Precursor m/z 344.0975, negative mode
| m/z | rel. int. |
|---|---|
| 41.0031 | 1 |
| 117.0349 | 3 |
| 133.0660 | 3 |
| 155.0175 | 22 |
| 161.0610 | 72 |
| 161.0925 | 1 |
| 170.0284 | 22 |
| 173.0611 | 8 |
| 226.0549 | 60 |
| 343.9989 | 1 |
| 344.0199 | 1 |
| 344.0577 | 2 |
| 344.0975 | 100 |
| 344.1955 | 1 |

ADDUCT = [M-H]-
FORMULA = C18H19NO4S
PRECURSOR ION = C18H18NO4S-
FRAGMENTS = 226.0549 C10H12NO3S-; 173.0611 C11H9O2-; 170.0284 C7H8NO2S-; 161.0610 C10H9O2-; 155.0175 C7H7O2S-
SMILES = Cc1cccc(S(=O)(=O)NCCC(O)c2cc3ccccc3o2)c1
INSTRUMENT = Orbitrap ID-X
COLLISION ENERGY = 20% (normalized)
